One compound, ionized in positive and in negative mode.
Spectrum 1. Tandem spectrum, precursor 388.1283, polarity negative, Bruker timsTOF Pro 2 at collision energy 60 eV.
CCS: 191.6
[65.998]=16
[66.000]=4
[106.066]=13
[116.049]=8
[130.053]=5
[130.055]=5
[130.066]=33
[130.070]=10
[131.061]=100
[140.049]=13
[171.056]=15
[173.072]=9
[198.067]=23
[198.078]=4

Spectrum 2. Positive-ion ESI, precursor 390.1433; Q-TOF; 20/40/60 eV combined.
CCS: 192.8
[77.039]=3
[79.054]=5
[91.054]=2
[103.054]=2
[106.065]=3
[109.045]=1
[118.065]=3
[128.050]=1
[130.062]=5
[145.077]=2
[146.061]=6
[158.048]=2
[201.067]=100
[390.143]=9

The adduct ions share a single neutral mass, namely 389.1356 from 388.1283 as [M-H]-; 389.1360 from 390.1433 as [M+H]+.
1. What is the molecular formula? C20H18F3N3O2
2. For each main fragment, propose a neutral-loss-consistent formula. from the [M-H]- precursor, 198.067 C11H8N3O-, 171.056 C10H7N2O-, 131.061 C8H7N2-, 130.066 C9H8N-, 65.998 C3NO-
3. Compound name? 1-(4-methylphenyl)-5-oxo-N-(1,1,1-trifluoro-3-phenylpropan-2-yl)-2,5-dihydro-1H-pyrazole-3-carboxamide
4. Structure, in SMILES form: Cc1ccc(-n2[nH]c(C(=O)NC(Cc3ccccc3)C(F)(F)F)cc2=O)cc1
